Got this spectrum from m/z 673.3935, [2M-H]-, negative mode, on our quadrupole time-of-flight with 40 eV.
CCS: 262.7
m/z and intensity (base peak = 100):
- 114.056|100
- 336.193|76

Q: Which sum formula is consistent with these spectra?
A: C17H27N3O4
Q: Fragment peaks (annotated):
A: 336.193 C17H26N3O4-, 114.056 C5H8NO2-
Q: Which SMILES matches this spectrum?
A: N1(C(=O)C2CCCCC2)CCC(NC(=O)N2CCC(C(=O)O)C2)C1
